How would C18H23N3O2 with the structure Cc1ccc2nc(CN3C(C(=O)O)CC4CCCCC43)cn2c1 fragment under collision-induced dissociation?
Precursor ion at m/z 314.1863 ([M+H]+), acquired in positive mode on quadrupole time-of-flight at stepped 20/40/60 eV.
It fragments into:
145.077   100.0 (C9H9N2+)
314.187   48.4 (C18H24N3O2+)
119.061   28.8 (C7H7N2+)
268.181   8.1 (C17H22N3+)
92.049   7.1 (C6H6N+)
147.090   2.7 (C9H11N2+)
CCS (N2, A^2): 171.5
